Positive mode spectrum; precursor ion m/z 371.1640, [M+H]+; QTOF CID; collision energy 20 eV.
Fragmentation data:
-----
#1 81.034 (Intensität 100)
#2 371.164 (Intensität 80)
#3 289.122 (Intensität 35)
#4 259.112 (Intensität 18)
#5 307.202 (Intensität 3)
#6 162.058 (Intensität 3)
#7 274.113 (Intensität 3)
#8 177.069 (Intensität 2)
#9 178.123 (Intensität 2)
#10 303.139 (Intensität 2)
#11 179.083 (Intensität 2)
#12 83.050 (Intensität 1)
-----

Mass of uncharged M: 370.1562
Formula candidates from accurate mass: C17H26N2O5S (+1.3 ppm), C15H23FN6O2S (-5.4 ppm), C19H24F2O5 (-6.6 ppm); 84 CHNOPSFCl formulas within 10 ppm
Provide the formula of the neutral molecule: C17H26N2O5S
Q: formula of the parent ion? C17H27N2O5S+
Identify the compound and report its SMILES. O=C(C1CCOCC1)N1CCCC(CS(=O)(=O)NCc2ccco2)C1
Name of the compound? N-[(furan-2-yl)methyl]-1-[1-(oxane-4-carbonyl)piperidin-3-yl]methanesulfonamide
